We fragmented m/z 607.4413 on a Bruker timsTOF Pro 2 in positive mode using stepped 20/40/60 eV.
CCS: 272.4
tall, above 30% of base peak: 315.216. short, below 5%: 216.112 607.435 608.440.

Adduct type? [2M+Na]+. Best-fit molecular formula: C16H28N4O. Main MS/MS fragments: 315.216 C16H28N4NaO+. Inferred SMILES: CC(C)c1cc(C(=O)NCCN2CCCCC2C)nn1C. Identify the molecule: 1-methyl-N-[2-(2-methylpiperidin-1-yl)ethyl]-5-(propan-2-yl)-1H-pyrazole-3-carboxamide.
